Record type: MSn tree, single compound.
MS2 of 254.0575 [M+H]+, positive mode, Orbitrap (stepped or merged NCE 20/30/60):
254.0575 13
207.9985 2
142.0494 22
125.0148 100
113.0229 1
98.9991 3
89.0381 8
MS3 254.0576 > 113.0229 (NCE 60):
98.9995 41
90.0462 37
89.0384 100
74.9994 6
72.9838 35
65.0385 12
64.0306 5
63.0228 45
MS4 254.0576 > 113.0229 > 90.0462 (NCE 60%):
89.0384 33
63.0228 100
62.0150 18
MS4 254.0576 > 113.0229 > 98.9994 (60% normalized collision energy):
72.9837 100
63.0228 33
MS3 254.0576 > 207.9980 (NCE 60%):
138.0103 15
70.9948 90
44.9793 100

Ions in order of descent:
C12H13ClNO3+ -(C7H8ClN)-> C5H5O3+
1. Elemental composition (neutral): C12H12ClNO3
2. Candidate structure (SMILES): O=C(O)C1CC(=O)N(Cc2ccc(Cl)cc2)C1
